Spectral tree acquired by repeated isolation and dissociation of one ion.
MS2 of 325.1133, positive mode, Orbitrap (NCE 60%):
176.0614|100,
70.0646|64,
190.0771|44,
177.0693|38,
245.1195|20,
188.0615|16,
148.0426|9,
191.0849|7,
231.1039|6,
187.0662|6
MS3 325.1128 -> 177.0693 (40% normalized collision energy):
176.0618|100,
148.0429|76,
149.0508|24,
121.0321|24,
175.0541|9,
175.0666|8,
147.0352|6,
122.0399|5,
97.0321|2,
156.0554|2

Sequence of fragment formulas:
C14H18FN4O2S+ -(C8H5FN2)-> C6H13N2O2S+
adduct	[M+H]+
formula	C14H17FN4O2S
smiles	c1c(F)ccc2ncnc(N3CCC(N(C)S(C)(=O)=O)C3)c12
